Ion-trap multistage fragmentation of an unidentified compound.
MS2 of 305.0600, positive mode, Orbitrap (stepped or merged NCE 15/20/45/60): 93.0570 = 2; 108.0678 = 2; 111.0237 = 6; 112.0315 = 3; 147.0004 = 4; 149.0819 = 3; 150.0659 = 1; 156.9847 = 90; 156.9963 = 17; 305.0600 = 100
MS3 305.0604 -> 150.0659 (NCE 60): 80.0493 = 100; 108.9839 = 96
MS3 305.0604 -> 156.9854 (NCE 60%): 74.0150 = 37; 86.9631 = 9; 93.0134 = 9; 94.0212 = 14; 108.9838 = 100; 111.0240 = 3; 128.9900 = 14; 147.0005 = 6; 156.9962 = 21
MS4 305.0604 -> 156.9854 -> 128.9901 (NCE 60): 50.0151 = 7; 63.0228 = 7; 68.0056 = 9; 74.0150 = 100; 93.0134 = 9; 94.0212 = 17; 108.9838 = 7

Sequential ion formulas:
C14H11ClFN4O+ -(C7H8N4)-> C7H3ClFO+ -(CO)-> C6H3ClF+
Q: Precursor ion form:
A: [M+H]+
Q: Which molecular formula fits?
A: C14H10ClFN4O
Q: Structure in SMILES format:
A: Cc1ccn2c(NC(=O)c3cc(F)ccc3Cl)nnc2c1
Q: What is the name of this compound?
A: 2-chloro-5-fluoro-N-{7-methyl-[1,2,4]triazolo[4,3-a]pyridin-3-yl}benzamide
